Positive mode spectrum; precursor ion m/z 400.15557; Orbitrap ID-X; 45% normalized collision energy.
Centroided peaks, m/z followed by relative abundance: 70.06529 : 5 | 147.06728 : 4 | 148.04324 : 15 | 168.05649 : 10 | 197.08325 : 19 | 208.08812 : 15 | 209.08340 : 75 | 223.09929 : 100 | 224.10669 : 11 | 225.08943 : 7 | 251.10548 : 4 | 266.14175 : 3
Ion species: [M+H]+
Mass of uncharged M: 399.1477
Elemental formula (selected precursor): C18H22N7O2S+
Product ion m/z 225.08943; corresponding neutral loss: C7H13NO2S
Which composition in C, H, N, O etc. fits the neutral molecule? C18H21N7O2S
Structure, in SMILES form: CN(CC1CN(c2ncnc3c2nnn3-c2ccccc2)C1)S(=O)(=O)C1CC1
